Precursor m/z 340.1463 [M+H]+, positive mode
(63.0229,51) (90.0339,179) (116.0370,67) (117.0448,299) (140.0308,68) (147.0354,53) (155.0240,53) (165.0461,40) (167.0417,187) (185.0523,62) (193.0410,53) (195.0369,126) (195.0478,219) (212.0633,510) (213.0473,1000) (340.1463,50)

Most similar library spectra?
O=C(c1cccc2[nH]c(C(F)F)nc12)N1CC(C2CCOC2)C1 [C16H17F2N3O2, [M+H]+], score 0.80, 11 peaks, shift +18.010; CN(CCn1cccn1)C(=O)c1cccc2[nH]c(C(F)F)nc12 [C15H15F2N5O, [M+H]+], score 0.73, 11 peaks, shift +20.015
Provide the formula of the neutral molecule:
C16H19F2N3O3
Assigned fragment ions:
212.0633 C9H8F2N3O+; 167.0417 C8H5F2N2+; 117.0448 C7H5N2+
Predicted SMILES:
O=C(NC1(CCO)CCOCC1)c1cccc2[nH]c(C(F)F)nc12
Best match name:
2-(difluoromethyl)-N-[4-(2-hydroxyethyl)oxan-4-yl]-1H-1,3-benzodiazole-4-carboxamide
Instrument:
Orbitrap ID-X, MSn scans merged into one pseudo-MS2
Which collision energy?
stepped or merged NCE 15/20/30/40/60
